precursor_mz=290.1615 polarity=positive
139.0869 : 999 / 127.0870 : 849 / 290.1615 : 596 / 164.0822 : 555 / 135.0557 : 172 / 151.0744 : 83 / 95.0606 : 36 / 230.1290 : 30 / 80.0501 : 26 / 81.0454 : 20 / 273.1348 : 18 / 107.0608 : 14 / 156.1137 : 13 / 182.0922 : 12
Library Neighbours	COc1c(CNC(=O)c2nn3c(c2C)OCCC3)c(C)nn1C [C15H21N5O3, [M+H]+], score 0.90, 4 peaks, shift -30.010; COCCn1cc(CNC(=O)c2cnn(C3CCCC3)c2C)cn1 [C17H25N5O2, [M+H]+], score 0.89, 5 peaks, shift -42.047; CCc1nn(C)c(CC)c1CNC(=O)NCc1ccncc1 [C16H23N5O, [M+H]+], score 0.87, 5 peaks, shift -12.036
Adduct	[M+H]+
Neutral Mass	289.1539
Formula	C14H19N5O2
Precursor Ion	C14H20N5O2+
Fragments	164.0822 C8H10N3O+; 139.0869 C7H11N2O+; 135.0557 C7H7N2O+; 127.0870 C6H11N2O+; 95.0606 C5H7N2+
Smiles	C(=O)(NCc1ccncc1)NCc1cnn(CCOC)c1
Instrument	Bruker timsTOF Pro 2
Collision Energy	20 eV
Ccs	158.4
